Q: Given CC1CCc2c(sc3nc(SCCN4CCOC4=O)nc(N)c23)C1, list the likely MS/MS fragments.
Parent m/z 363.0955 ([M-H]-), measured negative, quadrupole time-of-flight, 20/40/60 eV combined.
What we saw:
Product m/z;Relative intensity
363.0953;100
276.0647;67
250.0484;26
86.0253;14
164.0535;6
216.0591;3
